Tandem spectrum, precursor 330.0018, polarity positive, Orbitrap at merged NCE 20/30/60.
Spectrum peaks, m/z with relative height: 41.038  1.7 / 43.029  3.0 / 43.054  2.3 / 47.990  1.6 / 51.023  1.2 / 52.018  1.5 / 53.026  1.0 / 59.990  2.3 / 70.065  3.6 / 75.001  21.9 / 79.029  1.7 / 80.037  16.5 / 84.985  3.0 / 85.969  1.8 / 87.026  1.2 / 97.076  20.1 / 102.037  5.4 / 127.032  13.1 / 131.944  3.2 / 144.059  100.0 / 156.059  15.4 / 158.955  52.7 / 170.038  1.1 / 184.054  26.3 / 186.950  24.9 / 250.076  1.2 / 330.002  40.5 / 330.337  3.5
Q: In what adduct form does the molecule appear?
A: [M+H]+
Q: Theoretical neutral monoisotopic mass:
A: 328.9946
Q: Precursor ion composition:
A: C10H13BrN5OS+
Q: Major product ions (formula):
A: 186.950 C5H4BrN2O+; 184.054 C7H10N3OS+; 158.955 C4H4BrN2+; 144.059 C5H10N3S+; 80.037 C4H4N2+
Q: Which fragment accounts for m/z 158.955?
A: C4H4BrN2+
Q: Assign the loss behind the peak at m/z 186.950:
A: C5H9N3S
Q: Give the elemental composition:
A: C10H12BrN5OS
Q: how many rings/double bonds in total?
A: 7
Q: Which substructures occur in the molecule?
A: amide; pyrazole; aryl bromide
Q: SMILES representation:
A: CC(C)c1nnc(NC(=O)Cn2cc(Br)cn2)s1
